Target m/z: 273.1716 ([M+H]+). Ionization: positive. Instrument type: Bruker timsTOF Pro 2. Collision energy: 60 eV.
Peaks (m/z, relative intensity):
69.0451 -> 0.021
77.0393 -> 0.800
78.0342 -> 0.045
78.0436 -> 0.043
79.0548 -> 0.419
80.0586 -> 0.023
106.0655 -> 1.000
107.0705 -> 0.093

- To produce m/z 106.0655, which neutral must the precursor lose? C8H13N3O
- Provide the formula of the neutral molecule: C15H20N4O
- RDBE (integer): 8
- Functional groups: methoxy, tertiary amine, pyridine, pyrrolidine, imidazole
- Identify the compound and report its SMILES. [nH]1ccnc1C1CC(OC)CN1Cc1cncc(C)c1
- Which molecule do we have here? 3-{[(4R)-2-(1H-imidazol-2-yl)-4-methoxypyrrolidin-1-yl]methyl}-5-methylpyridine
